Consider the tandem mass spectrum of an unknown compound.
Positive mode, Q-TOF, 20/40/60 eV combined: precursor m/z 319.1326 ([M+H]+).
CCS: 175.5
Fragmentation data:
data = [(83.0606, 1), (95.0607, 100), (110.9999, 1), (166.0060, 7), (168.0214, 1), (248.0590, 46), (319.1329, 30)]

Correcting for [M+H]+, the parent compound comes out at 319.1326 - 1.0073 = 318.1253 Da.
formula_candidates=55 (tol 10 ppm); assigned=C16H19ClN4O; error=+1.8 ppm; rdbe=9
Product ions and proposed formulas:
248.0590 C12H11ClN3O+, loss of pyrrolidine (C4H9N)
166.0060 C8H5ClNO+, loss of C8H15N3
95.0607 C5H7N2+, loss of C11H13ClN2O
Bond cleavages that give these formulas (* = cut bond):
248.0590 *C(=O)c1cc(Cl)ccc1NCc1nccn1C
166.0060 *CNc1ccc(Cl)cc1C(*)=O
95.0607 *Cc1nccn1C
Identification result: 4-chloro-N-[(1-methyl-1H-imidazol-2-yl)methyl]-2-(pyrrolidine-1-carbonyl)aniline (C16H19ClN4O) with SMILES Cn1ccnc1CNc1ccc(Cl)cc1C(=O)N1CCCC1.
